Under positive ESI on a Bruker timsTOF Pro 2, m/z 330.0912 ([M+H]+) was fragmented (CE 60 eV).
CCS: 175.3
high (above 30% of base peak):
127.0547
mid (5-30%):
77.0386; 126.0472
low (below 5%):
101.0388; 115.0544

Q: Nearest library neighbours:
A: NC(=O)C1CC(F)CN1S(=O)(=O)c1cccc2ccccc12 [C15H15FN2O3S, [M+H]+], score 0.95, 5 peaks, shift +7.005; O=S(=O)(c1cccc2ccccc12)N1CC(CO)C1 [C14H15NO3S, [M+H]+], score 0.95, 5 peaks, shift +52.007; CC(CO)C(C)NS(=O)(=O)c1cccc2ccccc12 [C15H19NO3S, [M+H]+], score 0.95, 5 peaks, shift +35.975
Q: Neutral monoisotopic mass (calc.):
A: 329.0834
Q: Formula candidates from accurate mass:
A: C16H15N3O3S (+1.6 ppm), C19H11F4N (+3.5 ppm), C12H19F3NO2PS (+4.0 ppm), C10H20ClN3O5S (+8.2 ppm), C9H20N3O6PS (+8.8 ppm); 69 CHNOPSFCl formulas within 10 ppm
Q: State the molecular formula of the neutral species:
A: C16H15N3O3S
Q: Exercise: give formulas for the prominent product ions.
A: 127.0547 C10H7+, 126.0472 C10H6+, 77.0386 C6H5+
Q: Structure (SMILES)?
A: O=S(=O)(NCc1nc(C2CC2)no1)c1cccc2ccccc12
Q: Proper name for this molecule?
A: N-[(3-cyclopropyl-1,2,4-oxadiazol-5-yl)methyl]naphthalene-1-sulfonamide
